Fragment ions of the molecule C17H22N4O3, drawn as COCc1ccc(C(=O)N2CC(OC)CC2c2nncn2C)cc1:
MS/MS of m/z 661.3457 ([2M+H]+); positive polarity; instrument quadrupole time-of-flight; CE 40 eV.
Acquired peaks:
149.061 (30) "C9H9O2+"
232.109 (9)
248.129 (10) "C14H18NO3+"
299.151 (9) "C16H19N4O2+"
331.177 (100) "C17H23N4O3+"
